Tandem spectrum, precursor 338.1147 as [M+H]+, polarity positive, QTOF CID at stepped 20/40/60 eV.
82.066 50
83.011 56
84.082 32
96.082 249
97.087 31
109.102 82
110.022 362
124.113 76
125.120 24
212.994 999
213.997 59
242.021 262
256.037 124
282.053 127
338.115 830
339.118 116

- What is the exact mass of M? 337.1072
- Possible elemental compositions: C13H18F3N3O2S (+0.7 ppm), C15H22ClF2NOS (-1.3 ppm), C12H17F2N3O6 (-3.3 ppm), C17H18F2NO2P (+9.2 ppm); 69 CHNOPSFCl formulas within 10 ppm
- Candidate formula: C13H18F3N3O2S
- Formula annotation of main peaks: 242.021 C6H7F3N3O2S+, 212.994 C5H4F3N2O2S+, 96.082 C6H10N+
- Which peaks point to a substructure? 84.082 = tetrahydropyridinium (piperidine type)
- Suggested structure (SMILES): C1CC1C1CCCN(S(=O)(=O)c2cnn(CC(F)(F)F)c2)C1
